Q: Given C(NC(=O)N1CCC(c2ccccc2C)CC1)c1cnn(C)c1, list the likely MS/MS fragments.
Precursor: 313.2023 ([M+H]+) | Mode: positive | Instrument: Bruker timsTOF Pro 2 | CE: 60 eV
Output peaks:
95.0611 100 = C5H7N2+ | 105.0707 44 = C8H9+ | 138.0669 19 = C6H8N3O+ | 83.0611 17 = C4H7N2+ | 129.0706 14 = C10H9+ | 144.0944 9 = C11H12+ | 117.0704 8 = C9H9+ | 131.0860 8 = C10H11+ | 91.0548 8 = C7H7+ | 115.0550 5 = C9H7+ | 119.0862 4 = C9H11+ | 142.0785 3 = C11H10+ | 116.0628 3 = C9H8+ | 79.0549 3 = C6H7+ | 128.0625 3 = C10H8+ | 77.0393 2 = C6H5+ | 103.0547 2 = C8H7+
CCS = 190.1
